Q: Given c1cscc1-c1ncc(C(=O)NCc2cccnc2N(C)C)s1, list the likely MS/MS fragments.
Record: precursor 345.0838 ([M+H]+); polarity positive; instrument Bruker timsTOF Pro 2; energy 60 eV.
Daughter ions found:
189.1025 5
171.0924 7
165.9784 42 "C7H4NS2+"
161.1078 4
135.0927 42 "C8H11N2+"
123.0928 16 "C7H11N2+"
122.0065 6
121.0765 4 "C7H9N2+"
119.0611 6 "C7H7N2+"
118.0656 4 "C8H8N+"
108.0741 12
107.0609 5 "C6H7N2+"
94.0660 6 "C6H8N+"
92.0503 100 "C6H6N+"
80.0506 4 "C5H6N+"
78.0351 3 "C5H4N+"
